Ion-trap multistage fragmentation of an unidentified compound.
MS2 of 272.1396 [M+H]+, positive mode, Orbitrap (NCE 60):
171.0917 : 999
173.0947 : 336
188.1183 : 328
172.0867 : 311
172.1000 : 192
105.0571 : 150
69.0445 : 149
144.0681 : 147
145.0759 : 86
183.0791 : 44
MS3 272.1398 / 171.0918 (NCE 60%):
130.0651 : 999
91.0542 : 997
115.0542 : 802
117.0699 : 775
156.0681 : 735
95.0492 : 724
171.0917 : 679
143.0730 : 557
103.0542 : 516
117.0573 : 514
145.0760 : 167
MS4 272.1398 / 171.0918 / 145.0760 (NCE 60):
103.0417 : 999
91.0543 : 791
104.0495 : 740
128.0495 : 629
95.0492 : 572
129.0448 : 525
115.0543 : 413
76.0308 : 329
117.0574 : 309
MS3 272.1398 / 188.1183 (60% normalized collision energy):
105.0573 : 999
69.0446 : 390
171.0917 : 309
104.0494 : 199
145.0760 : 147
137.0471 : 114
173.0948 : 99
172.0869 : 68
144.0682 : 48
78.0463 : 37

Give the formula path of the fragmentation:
C15H18N3O2+, minus C4H7NO2 gives C11H11N2+, minus C2H2 gives C9H9N2+
C15H18N3O2+, minus C4H4O2 gives C11H14N3+
Q: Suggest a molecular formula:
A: C15H17N3O2
Q: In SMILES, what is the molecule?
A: CC(NC(=O)C1(O)CC1)c1ccc(-n2ccnc2)cc1
